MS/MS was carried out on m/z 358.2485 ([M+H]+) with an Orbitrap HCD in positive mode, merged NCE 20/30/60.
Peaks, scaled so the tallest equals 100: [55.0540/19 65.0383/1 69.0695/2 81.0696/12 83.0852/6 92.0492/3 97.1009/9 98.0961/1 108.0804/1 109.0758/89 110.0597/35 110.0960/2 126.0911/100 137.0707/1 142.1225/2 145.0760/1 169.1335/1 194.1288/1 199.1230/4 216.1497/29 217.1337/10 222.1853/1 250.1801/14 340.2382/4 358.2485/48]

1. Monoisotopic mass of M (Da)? 357.2416
2. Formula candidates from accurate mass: C21H31N3O2 (-1.1 ppm), C16H32ClN7 (+1.3 ppm), C16H34F3N3S (-3.7 ppm), C18H32FN3O3 (-4.3 ppm); 11 CHNOPSFCl formulas within 5 ppm
3. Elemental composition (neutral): C21H31N3O2
4. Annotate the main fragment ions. 126.0911 C7H12NO+; 110.0597 C6H8NO+; 109.0758 C6H9N2+
5. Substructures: amide, pyridine
6. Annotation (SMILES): c1ccc(CNC(=O)C2CCC(NC(=O)CC3CCCCC3)CC2)nc1
